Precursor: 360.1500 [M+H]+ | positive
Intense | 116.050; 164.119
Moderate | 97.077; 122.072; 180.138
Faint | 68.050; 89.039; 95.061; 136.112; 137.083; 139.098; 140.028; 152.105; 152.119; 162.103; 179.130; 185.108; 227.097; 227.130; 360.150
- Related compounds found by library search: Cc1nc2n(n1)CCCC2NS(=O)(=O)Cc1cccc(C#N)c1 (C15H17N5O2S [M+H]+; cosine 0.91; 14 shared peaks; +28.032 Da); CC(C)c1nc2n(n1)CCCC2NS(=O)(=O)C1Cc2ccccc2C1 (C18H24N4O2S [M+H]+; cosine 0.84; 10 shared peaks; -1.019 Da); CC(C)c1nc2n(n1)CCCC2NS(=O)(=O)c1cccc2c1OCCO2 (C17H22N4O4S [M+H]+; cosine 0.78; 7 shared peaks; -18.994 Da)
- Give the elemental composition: C17H21N5O2S
- Identify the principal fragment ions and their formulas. 227.097 C9H15N4OS+, 179.130 C9H15N4+, 164.119 C9H14N3+, 152.119 C8H14N3+, 122.072 C6H8N3+, 116.050 C8H6N+, 89.039 C7H5+
- Propose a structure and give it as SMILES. CC(C)c1nc2n(n1)CCCC2NS(=O)(=O)Cc1cccc(C#N)c1
- Instrument: Bruker timsTOF Pro 2
- CE: 40 eV
- Collision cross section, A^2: 181.9
